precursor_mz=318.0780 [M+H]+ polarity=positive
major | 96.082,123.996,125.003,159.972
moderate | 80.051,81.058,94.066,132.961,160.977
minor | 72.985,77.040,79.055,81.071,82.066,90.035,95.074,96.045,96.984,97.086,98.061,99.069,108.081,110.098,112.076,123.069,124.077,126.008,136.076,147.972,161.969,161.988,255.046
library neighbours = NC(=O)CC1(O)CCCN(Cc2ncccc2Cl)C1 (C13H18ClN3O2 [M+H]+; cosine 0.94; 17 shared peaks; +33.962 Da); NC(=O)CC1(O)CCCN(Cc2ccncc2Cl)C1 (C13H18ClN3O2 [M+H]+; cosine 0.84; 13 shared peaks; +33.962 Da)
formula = C13H17Cl2N3O2
precursor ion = C13H18Cl2N3O2+
smiles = NC(=O)CC1(O)CCCN(Cc2ncc(Cl)cc2Cl)C1
instrument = Bruker timsTOF Pro 2
collision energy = 60 eV
ccs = 169.4
